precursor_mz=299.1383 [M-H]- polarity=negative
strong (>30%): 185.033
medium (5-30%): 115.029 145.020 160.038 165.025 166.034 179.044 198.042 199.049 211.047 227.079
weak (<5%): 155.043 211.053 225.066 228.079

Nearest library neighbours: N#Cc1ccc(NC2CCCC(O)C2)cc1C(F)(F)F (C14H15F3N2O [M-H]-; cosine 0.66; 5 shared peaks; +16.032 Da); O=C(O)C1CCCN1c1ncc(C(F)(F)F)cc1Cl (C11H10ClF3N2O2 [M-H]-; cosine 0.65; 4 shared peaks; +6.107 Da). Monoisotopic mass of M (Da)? 300.1449. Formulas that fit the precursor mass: C15H19F3N2O (+2.1 ppm), C8H22FN6O3P (-6.4 ppm), C10H20N8OS (-8.3 ppm); 31 CHNOPSFCl formulas within 10 ppm. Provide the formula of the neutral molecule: C15H19F3N2O. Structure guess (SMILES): CC(C)C(=O)Nc1cc(C(F)(F)F)ccc1N1CCCC1. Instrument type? Bruker timsTOF Pro 2. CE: 60 eV. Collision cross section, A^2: 168.6.
